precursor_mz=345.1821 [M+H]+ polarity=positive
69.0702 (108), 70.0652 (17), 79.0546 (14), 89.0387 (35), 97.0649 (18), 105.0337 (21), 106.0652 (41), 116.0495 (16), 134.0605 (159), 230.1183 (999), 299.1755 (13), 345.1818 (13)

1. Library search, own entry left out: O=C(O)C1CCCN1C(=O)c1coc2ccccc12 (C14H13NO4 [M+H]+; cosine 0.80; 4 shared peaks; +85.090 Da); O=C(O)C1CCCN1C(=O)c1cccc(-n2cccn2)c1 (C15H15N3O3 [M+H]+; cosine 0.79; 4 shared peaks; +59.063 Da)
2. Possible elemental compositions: C19H24N2O4 (+3.5 ppm), C14H30FO6P (-4.6 ppm), C10H23F3N8S (+8.6 ppm), C12H29FN4O2S2 (+9.4 ppm); 52 CHNOPSFCl formulas within 10 ppm
3. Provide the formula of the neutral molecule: C19H24N2O4
4. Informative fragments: 105.0337 = benzoyl
5. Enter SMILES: O=C(NC1(C(=O)O)CCC1)c1ccc(CNC(=O)C2CCCC2)cc1
6. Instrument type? Bruker timsTOF Pro 2
7. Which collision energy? 20/40/60 eV combined
8. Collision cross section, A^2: 194.6
